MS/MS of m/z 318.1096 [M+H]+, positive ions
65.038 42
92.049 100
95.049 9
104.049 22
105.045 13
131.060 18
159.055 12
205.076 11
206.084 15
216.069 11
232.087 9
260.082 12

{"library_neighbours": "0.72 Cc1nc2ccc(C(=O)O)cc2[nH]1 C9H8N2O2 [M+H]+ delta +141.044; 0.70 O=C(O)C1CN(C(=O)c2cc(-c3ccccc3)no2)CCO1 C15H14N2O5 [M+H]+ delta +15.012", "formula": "C16H11N7O", "fragments": "105.045 C6H5N2+", "groups": "benzene ring, pyridine, pyrazole", "smiles": "n1cc2c(=O)n(N=Cc3cccnc3)nnc2n1-c1ccccc1", "instrument": "Orbitrap ID-X", "collision_energy": "60% (normalized)"}
